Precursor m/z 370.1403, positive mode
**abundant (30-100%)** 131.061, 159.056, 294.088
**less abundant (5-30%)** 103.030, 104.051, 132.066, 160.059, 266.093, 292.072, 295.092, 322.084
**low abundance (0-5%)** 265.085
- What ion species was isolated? [M+H]+
- State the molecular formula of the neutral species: C19H19N3O5
- Any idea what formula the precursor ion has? C19H20N3O5+
- Fragment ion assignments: 294.088 C16H12N3O3+; 159.056 C9H7N2O+; 131.061 C8H7N2+
- Identify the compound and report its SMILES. COC(=O)c1cc(OC)c(OC)cc1NC(=O)c1cn2c(C)cccc2n1
- Which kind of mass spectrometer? Bruker timsTOF Pro 2
- CE: 60 eV
- CCS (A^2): 191.5
